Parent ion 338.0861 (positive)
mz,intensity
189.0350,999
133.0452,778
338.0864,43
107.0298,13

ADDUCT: [M+H]+
NEUTRAL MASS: 337.0784
FORMULA: C16H16FNO4S
GROUPS: amide; sulfone; benzene ring; furan; aryl fluoride
SMILES: CC1CN(C(=O)c2ccc(-c3ccccc3F)o2)CCS1(=O)=O
INSTRUMENT: Bruker timsTOF Pro 2
COLLISION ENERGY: 20/40/60 eV combined
CCS: 177.1
